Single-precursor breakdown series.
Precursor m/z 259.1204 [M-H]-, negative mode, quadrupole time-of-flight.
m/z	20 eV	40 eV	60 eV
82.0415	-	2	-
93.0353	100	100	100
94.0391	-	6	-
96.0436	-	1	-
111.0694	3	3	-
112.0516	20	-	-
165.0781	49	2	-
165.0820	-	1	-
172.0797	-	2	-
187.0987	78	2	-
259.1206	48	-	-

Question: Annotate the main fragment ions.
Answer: 187.0987 C10H11N4-, 165.0781 C7H9N4O-, 93.0353 C6H5O-
Question: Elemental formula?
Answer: C13H16N4O2
Question: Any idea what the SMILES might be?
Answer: Cc1nc(NC(=O)C(C)Oc2ccccc2)n(C)n1
Question: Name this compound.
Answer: N-(1,3-dimethyl-1H-1,2,4-triazol-5-yl)-2-phenoxypropanamide
